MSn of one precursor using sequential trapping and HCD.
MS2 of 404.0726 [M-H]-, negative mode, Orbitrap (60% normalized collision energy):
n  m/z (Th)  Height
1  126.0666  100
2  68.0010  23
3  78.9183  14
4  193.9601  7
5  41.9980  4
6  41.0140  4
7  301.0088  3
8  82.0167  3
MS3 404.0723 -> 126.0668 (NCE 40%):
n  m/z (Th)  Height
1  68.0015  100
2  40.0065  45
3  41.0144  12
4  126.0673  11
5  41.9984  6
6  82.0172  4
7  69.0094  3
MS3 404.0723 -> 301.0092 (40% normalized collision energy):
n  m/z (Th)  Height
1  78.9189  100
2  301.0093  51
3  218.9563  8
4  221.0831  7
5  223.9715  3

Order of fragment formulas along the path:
C17H19BrN5O2- -(C12H11BrN2O)-> C5H8N3O-
C17H19BrN5O2- -(C4H9NO2)-> C13H10BrN4-
1. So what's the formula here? C17H20BrN5O2
2. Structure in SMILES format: CN(C)Cc1nc(C(C)(C)NC(=O)c2cc3ccc(Br)cc3[nH]2)no1
3. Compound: 6-bromo-N-(2-{5-[(dimethylamino)methyl]-1,2,4-oxadiazol-3-yl}propan-2-yl)-1H-indole-2-carboxamide
